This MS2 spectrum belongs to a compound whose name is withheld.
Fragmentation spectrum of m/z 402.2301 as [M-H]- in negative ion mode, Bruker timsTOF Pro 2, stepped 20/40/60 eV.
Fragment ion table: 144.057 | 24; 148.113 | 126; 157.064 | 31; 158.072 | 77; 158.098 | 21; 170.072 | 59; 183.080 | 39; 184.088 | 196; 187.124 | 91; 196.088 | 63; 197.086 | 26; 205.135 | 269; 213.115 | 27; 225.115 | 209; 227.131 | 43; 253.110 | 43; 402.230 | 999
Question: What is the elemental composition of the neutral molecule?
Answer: C24H29N5O
Question: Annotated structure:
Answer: CCc1cccc(CC)c1NC(=O)CN1CCCC1c1nc(-c2ccccc2)n[nH]1
